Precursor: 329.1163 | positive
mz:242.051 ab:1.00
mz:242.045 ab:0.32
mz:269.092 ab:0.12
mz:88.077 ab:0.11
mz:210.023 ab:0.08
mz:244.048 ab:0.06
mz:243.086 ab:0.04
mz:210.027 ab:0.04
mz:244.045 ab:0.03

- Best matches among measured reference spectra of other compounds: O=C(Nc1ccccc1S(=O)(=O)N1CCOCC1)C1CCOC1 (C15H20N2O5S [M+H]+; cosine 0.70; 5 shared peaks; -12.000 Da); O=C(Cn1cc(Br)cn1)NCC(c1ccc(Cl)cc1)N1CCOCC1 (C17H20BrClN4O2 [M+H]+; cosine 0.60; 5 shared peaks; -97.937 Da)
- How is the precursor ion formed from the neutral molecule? [M+H]+
- Calc. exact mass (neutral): 328.1093
- Formula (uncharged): C14H20N2O5S
- Fragment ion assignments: 210.023 C9H8NO3S+; 88.077 C4H10NO+
- Hydrogen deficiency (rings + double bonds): 6
- Please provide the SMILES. COC(C)C(=O)Nc1ccccc1S(=O)(=O)N1CCOCC1
- What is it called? 2-methoxy-N-[2-(morpholine-4-sulfonyl)phenyl]propanamide
- Which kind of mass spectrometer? Bruker timsTOF Pro 2
- Which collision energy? 20 eV
- Collision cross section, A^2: 165.1
